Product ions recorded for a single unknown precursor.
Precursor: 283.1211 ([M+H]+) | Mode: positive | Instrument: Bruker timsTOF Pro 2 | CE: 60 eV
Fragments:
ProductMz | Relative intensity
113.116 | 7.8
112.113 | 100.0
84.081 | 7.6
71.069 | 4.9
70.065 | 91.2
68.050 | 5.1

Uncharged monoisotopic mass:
282.1135
Give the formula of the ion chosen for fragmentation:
C14H20ClN2O2+
Fragment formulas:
112.113 C7H14N+, 84.081 C5H10N+, 70.065 C4H8N+
Which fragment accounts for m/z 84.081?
C5H10N+
Neutral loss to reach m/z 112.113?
C7H6ClNO2
Any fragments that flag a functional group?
70.065 = pyrrolinium (proline/pyrrolidine immonium)
Formula:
C14H19ClN2O2
Index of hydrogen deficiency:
6
Which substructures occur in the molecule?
amide; phenol; tertiary amine; benzene ring; pyrrolidine; aryl chloride
Best-matching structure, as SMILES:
CCCN1CCCC1C(=O)Nc1ccc(O)c(Cl)c1
